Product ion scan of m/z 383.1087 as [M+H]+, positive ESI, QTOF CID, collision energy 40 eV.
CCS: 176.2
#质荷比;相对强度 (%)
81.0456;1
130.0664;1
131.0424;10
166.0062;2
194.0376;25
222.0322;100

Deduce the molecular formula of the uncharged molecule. C17H17ClF2N4O2
Identify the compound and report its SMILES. CN(Cc1nccn1C(F)F)C(=O)c1cc(N2CCCC2=O)ccc1Cl
